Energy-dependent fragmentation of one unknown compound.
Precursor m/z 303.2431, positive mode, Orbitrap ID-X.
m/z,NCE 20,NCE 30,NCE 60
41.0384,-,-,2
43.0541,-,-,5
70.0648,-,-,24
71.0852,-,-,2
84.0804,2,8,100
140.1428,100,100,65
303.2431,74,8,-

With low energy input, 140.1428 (C9H18N+) is the prominent product ion; with high energy input, 84.0804 (C5H10N+) is.
How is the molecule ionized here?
[M+H]+
Main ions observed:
140.1428 C9H18N+, 84.0804 C5H10N+, 70.0648 C4H8N+
Which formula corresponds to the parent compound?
C19H30N2O
Elucidated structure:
Cc1cc(C)c(NC(=O)C2CCCN2CCC(C)C)c(C)c1
